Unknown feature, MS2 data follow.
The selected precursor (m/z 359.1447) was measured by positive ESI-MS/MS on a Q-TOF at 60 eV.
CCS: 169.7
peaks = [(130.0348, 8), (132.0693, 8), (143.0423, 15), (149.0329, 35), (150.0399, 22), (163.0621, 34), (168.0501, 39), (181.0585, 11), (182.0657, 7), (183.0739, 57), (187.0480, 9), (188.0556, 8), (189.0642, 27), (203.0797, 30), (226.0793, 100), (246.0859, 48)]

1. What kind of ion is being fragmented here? [M+H]+
2. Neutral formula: C14H17F3N6O2
3. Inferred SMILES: Cc1nc(CNC(=O)NCC2CCc3nc(C(F)(F)F)cn3C2)no1
